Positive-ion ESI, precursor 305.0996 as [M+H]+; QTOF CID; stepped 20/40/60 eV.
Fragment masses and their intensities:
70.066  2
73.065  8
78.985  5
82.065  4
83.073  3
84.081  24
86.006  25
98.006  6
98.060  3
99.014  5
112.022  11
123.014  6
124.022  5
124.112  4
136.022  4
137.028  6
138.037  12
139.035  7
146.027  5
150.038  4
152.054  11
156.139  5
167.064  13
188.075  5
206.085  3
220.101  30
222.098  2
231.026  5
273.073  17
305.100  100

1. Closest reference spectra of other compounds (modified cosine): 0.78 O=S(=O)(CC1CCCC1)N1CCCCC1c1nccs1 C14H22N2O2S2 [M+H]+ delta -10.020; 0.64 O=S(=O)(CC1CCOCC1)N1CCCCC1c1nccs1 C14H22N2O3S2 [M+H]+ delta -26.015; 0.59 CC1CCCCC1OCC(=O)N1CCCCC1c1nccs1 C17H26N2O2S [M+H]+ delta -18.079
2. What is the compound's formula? C12H20N2O3S2
3. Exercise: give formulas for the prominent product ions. 273.073 C11H17N2O2S2+; 220.101 C9H18NO3S+; 167.064 C8H11N2S+; 86.006 C3H4NS+; 84.081 C5H10N+
4. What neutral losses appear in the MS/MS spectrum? CH4O (methanol) to 273.073
5. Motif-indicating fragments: 84.081 = tetrahydropyridinium (piperidine type)
6. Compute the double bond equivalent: 4
7. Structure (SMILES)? COC(C)CS(=O)(=O)N1CCCCC1c1nccs1
8. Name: 1-(2-methoxypropanesulfonyl)-2-(1,3-thiazol-2-yl)piperidine
